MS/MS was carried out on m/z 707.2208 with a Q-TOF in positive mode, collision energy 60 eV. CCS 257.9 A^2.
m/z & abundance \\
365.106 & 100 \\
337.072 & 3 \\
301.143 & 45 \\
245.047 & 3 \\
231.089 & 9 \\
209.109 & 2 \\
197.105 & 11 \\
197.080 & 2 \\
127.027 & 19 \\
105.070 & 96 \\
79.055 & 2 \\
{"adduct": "[2M+Na]+", "formula": "C17H18N4O2S", "fragments": "245.047 C9H10N4NaOS+; 105.070 C8H9+", "groups": "sulfone, benzene ring, pyridine", "smiles": "CCn1c(-c2ccccn2)nnc1S(=O)(=O)Cc1cccc(C)c1"}
